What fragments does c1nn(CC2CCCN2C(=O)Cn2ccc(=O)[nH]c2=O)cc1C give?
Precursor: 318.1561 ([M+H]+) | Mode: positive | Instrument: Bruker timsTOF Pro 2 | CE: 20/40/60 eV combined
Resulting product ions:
high [>30%]: 193.0981; 236.1042; 318.1565 | mid [5-30%]: 82.0299; 84.0819; 112.0765; 125.0353; 166.1346
